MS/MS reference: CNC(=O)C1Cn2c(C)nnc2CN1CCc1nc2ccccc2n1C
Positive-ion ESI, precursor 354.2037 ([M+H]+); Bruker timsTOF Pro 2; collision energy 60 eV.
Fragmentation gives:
(84.0558,6);(96.0562,49);(109.0765,13);(110.0721,15);(113.0727,7);(119.0607,6);(122.0720,71);(125.0710,9);(131.0602,8);(132.0679,7);(135.0667,11);(137.0827,100);(139.0982,16);(147.0921,12);(149.0830,6);(159.0924,77)
Ion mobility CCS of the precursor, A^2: 186.1
